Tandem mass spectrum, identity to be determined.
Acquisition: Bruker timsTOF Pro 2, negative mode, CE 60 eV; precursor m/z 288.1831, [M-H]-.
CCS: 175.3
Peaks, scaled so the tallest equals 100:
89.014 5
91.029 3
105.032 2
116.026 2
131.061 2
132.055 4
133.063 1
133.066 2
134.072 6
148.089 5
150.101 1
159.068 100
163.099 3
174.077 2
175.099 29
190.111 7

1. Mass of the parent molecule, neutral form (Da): 289.1903
2. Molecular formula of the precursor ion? C15H22N5O-
3. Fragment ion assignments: 190.111 C9H12N5-; 175.099 C9H11N4-; 159.068 C8H7N4-
4. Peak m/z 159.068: C8H7N4-
5. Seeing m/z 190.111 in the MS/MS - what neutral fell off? C6H10O
6. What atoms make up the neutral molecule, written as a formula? C15H23N5O
7. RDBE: 7
8. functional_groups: alcohol; aniline nitrogen
9. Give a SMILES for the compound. CC(C)(C)c1nnc2ccc(NCC3CCC(O)C3)nn12
